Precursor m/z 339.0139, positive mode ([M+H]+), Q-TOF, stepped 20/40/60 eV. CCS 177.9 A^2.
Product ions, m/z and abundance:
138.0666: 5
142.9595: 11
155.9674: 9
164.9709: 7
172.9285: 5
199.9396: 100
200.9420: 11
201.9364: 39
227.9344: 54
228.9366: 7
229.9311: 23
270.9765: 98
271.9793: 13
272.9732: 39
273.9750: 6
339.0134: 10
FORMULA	C13H11ClN4OS2
SMILES	O=C(NCCn1cccn1)c1cnc(-c2ccc(Cl)s2)s1
